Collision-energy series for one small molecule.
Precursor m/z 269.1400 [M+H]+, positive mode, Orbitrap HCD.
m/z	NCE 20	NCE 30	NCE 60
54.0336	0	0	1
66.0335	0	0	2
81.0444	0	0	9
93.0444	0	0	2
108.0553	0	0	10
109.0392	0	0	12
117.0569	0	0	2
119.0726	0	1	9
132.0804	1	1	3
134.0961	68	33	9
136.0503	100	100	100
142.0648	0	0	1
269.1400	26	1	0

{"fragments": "136.0503 C6H6N3O+, 134.0961 C9H12N+, 108.0553 C5H6N3+", "formula": "C15H16N4O", "smiles": "Cc1ccc2c(c1)CCN2C(=O)Nc1cnc(C)nc1"}
